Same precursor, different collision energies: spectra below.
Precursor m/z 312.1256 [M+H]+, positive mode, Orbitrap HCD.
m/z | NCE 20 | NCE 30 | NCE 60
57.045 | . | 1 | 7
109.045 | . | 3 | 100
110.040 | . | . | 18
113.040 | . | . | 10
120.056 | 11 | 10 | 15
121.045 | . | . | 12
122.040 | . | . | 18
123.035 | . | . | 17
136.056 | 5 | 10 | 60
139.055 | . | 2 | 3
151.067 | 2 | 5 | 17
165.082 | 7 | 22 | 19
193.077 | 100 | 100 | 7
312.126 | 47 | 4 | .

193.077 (C10H10FN2O+) dominates at low energy and 109.045 (C7H6F+) at high energy.
{"fragments": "193.077 C10H10FN2O+; 165.082 C9H10FN2+; 151.067 C8H8FN2+; 136.056 C8H7FN+; 122.040 C7H5FN+; 121.045 C8H6F+; 120.056 C6H6N3+; 109.045 C7H6F+", "formula": "C16H14FN5O", "smiles": "CC(=NNC(=O)Cn1nc2ccccc2n1)c1ccc(F)cc1"}
